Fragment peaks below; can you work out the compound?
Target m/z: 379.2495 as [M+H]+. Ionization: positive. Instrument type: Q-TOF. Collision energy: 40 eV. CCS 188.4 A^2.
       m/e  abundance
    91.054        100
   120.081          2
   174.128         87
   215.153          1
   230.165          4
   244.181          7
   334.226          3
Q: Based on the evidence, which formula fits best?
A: C23H30N4O
Q: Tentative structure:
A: c12ccc(NC3CCN(Cc4ccccc4)CC3)cc1CN(CC(N)=O)CC2
